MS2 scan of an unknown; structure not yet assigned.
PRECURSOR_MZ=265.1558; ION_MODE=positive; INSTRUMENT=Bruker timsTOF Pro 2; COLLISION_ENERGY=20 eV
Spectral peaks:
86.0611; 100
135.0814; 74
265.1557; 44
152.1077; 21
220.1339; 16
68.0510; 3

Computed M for [M+H]+: 265.1558 - 1.0073 = 264.1485
Candidates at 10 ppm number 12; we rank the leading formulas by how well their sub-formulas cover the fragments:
C14H20N2O3 +4.3 ppm, 99%
C8H21N6O2P +8.2 ppm, 99%
C9H18F2N6O -9.4 ppm, 57%
Tie-break: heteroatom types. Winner C14H20N2O3 (+4.3 ppm, RDBE 6); runner-up C8H21N6O2P needs more element kinds.
Fragment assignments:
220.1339 C13H18NO2+, loss of formamide (or NH3 + CO) (CH3NO)
152.1077 C9H14NO+, loss of C5H7NO2
135.0814 C9H11O+, loss of C5H10N2O2
86.0611 C4H8NO+, loss of C10H13NO2
Fragment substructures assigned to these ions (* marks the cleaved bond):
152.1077 *NCc1cccc(OCC)c1
135.0814 *Cc1cccc(OCC)c1
86.0611 *C1CC(O)CN1
In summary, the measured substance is O=C(NCc1cccc(OCC)c1)C1CC(O)CN1, of composition C14H20N2O3.
